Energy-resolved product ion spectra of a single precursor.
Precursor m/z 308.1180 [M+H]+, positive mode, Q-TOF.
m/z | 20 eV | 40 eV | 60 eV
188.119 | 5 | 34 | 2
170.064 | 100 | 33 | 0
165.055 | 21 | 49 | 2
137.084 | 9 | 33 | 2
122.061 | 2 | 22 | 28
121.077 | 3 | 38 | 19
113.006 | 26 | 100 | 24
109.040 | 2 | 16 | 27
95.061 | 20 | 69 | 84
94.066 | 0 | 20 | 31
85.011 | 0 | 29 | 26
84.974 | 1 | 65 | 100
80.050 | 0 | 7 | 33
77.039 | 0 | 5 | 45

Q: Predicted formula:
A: C13H17N5O2S
Q: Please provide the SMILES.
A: CCc1nnsc1C(=O)NC1CCOC1c1cnn(C)c1
